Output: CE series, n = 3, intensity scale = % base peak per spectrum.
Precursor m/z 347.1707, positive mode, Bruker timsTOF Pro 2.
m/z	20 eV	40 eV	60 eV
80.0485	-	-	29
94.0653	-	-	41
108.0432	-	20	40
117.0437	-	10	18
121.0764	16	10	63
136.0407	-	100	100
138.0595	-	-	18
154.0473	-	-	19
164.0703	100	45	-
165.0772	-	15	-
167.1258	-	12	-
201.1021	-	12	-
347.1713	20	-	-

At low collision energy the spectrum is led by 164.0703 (C9H10NO2+); at high energy, 136.0407 (C7H6NO2+) takes over.
- Fragmented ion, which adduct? [M+H]+
- Proposed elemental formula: C17H22N4O4
- SMILES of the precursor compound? c1cc(C)nc(OCC)c1C(=O)NCC1CCCC12NC(=O)NC2=O
